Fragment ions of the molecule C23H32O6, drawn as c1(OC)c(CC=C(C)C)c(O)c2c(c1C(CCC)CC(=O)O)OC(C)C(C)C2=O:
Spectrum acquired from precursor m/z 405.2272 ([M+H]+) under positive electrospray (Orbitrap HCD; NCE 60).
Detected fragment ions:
dominant (>30%)	191.0338, 233.0807 [C13H13O4+]
intermediate (5-30%)	65.0385 [C5H5+], 93.0334, 123.0439, 163.0389, 179.0339, 181.0496, 209.0445, 235.0963 [C13H15O4+], 247.0963 [C14H15O4+], 251.0911 [C13H15O5+]
